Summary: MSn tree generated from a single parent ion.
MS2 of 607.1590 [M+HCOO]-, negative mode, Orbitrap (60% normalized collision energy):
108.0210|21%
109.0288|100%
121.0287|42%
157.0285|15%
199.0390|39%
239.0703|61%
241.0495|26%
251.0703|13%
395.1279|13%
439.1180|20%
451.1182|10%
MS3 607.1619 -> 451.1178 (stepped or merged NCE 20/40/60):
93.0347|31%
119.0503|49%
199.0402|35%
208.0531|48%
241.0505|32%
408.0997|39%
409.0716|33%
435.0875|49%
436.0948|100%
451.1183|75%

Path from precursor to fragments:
C35H27O10- -(C7H8O4)-> C28H19O6-
Deduce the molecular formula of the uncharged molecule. C34H26O8. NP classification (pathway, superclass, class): Shikimates and Phenylpropanoids; Isoflavonoids. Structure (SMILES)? CC1=CC2c3c(O)cc(-c4cc5ccc(O)cc5o4)cc3OC3(c4ccc(O)cc4O)Oc4cc(O)ccc4C(C1)C23. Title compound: Albanol A. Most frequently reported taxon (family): Moraceae.
